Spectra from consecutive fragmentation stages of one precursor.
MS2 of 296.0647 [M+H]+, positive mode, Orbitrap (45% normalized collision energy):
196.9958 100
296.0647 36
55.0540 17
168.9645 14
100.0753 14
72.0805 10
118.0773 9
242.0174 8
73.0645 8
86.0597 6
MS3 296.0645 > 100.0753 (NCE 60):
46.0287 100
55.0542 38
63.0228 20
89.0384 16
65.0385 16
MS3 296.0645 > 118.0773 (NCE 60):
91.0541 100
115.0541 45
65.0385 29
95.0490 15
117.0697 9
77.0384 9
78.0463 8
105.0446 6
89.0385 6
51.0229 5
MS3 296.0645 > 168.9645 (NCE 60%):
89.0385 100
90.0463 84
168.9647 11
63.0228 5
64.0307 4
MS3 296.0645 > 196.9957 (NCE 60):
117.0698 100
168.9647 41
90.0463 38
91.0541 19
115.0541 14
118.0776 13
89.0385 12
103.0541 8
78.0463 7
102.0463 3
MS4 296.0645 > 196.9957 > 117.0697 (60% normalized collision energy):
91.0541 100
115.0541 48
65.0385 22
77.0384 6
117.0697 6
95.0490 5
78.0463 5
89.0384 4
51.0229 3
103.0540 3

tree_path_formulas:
C14H19BrNO+ -(C9H9Br)-> C5H10NO+
C14H19BrNO+ -(C5H9BrNO)-> C9H10+
C14H19BrNO+ -(C5H9NO)-> C9H10Br+ -(BrH)-> C9H9+
1. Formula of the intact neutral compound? C14H18BrNO
2. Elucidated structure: CC1(C)COC(C(C)(C)c2ccc(Br)cc2)=N1
